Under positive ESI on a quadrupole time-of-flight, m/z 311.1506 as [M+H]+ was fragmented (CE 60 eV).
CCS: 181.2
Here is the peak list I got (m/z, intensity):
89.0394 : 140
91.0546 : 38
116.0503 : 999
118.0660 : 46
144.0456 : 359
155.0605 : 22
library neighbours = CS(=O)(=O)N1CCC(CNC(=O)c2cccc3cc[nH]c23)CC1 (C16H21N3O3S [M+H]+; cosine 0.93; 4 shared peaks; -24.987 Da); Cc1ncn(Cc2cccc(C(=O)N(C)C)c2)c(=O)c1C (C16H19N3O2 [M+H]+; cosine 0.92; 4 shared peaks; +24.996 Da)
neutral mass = 310.1430
formula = C17H18N4O2
smiles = O=C(Nc1cnn(CC2CCCO2)c1)c1ccc2[nH]ccc2c1
